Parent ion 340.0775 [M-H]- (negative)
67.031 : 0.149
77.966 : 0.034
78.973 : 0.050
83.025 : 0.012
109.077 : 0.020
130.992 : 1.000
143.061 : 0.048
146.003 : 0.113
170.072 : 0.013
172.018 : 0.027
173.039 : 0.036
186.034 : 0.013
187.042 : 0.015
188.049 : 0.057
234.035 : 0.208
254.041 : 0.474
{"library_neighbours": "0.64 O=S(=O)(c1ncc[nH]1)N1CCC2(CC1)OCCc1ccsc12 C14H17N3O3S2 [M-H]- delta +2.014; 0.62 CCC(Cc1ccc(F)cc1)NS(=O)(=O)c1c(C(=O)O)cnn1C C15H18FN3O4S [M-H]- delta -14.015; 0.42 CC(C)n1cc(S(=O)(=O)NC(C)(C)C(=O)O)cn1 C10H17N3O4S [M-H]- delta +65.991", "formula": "C14H16FN3O4S", "fragments": "254.041 C10H9FN3O2S-, 188.049 C6H10N3O2S-, 173.039 C6H9N2O2S-, 146.003 C3H4N3O2S-, 130.992 C3H3N2O2S-, 78.973 HNO2S-, 77.966 NO2S-", "groups": "carboxylic acid; sulfonamide; benzene ring; imidazole; aryl fluoride", "smiles": "CC(C)n1cnc(S(=O)(=O)NCc2cc(C(=O)O)ccc2F)c1", "instrument": "Bruker timsTOF Pro 2", "collision_energy": "40 eV", "ccs": "168.9"}
